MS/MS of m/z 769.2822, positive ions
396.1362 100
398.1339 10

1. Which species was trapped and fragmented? [2M+Na]+
2. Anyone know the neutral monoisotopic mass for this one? 373.1460
3. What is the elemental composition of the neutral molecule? C19H23N3O3S
4. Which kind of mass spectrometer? Bruker timsTOF Pro 2
5. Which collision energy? 60 eV
6. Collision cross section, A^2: 281.0
